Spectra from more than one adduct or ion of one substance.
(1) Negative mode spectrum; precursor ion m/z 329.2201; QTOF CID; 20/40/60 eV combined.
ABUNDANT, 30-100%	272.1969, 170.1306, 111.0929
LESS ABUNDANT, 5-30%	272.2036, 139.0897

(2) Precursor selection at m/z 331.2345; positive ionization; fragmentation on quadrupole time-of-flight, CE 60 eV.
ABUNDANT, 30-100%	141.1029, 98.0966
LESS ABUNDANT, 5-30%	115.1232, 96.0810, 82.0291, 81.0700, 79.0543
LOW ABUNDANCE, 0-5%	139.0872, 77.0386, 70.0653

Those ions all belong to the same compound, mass 330.2274 from 329.2201 as [M-H]-; 330.2272 from 331.2345 as [M+H]+.
Q: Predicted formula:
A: C15H30N4O4
Q: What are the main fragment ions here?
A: from the [M-H]- precursor, 170.1306 C8H16N3O-, 139.0897 C7H11N2O-, 111.0929 C6H11N2-
Q: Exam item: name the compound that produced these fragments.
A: N-(1,4-dimethoxybutan-2-yl)-2-{[(methylcarbamoyl)amino]methyl}piperidine-1-carboxamide
Q: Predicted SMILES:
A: CNC(=O)NCC1CCCCN1C(=O)NC(CCOC)COC
